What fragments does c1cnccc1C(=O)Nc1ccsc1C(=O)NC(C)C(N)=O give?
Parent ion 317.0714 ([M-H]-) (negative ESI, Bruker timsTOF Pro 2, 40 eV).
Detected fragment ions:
**tall [>30%]** 78.0349, 123.9859, 175.0335, 176.0195, 201.0128, 203.0284
**medium [5-30%]** 113.0352
**short [<5%]** 284.0373
